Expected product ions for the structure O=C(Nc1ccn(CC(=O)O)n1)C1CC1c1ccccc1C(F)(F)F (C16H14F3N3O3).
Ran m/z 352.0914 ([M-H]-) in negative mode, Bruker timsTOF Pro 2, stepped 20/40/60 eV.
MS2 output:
mz = [168.045,211.037,228.064,268.089,288.095,308.101,352.091]
intensity = [3,3,100,3,6,21,29]
ion = ["","C11H6F3O-","C11H9F3NO-","C15H11FN3O-","C15H12F2N3O-","C15H13F3N3O-","C16H13F3N3O3-"]
